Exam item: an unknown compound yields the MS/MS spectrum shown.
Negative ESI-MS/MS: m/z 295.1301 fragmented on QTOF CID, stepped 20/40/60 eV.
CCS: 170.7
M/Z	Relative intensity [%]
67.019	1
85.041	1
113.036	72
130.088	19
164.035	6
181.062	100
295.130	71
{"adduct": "[M-H]-", "formula": "C14H20N2O5", "smiles": "CCCC(CNC(=O)C(C)NC(=O)c1ccco1)C(=O)O"}
